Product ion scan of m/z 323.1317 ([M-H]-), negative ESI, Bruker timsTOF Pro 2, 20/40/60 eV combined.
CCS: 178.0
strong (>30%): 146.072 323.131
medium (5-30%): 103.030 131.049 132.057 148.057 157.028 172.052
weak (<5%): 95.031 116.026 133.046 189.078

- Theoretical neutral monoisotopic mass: 324.1386
- What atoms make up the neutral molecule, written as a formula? C18H17FN4O
- Tentative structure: CN(CC(=O)NC1CCc2cc(F)ccc21)c1ccc(C#N)cn1
